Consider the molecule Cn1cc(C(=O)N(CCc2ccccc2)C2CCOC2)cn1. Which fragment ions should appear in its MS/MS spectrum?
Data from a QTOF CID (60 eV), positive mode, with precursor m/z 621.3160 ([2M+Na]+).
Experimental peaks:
Less abundant (5-30%)	105.0705, 109.0399, 130.0436, 166.0866
Abundant (>30%)	322.1538
